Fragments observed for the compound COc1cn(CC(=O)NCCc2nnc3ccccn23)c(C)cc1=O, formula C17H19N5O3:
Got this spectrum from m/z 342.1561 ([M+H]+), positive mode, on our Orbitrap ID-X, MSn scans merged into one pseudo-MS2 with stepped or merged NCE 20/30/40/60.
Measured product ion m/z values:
152.0705, 100 C8H10NO2+
180.0655, 80 C9H10NO3+
53.0385, 18
122.0599, 16 C7H8NO+
67.0541, 13
94.0650, 13 C6H8N+
203.0927, 11 C10H11N4O+
42.0338, 7 C2H4N+
342.1553, 4 C17H20N5O3+
93.0446, 3
65.0385, 2
146.0711, 2 C8H8N3+
